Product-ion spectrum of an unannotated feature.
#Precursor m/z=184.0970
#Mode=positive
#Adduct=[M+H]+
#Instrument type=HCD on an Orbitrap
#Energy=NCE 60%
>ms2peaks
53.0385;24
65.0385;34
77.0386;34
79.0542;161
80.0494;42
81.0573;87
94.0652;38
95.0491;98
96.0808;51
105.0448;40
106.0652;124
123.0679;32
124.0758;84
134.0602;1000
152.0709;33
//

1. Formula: C9H13NO3
2. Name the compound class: Organoheterocyclic compounds > Pyridines and derivatives
3. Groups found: phenol; alcohol; methoxy; pyridine
4. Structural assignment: COCc1c(CO)cnc(C)c1O
5. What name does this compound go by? Ginkgotoxin
6. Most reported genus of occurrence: Ginkgo
